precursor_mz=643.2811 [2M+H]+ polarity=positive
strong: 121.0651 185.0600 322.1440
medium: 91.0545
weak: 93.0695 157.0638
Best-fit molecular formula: C20H19NO3. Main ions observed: 322.1440 C20H20NO3+; 185.0600 C12H9O2+; 157.0638 C11H9O+; 121.0651 C8H9O+; 93.0695 C7H9+; 91.0545 C7H7+. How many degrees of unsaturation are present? 12. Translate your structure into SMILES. COc1ccc2cc(C(=O)NCc3ccccc3OC)ccc2c1. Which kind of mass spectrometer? Bruker timsTOF Pro 2. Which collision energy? 20/40/60 eV combined. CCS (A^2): 249.1.
